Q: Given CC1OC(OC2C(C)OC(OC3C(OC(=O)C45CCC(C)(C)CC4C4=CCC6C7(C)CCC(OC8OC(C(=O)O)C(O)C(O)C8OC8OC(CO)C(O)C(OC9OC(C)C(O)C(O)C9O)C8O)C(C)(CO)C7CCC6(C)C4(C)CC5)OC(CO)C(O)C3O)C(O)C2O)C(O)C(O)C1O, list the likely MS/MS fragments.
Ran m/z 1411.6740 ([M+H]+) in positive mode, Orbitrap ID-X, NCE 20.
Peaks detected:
+++ (> 30 %) | 85.028 [C4H5O2+]	111.044 [C6H7O2+]	129.055 [C6H9O3+]	205.195	239.091	293.124 [C12H21O8+]	437.342	455.351
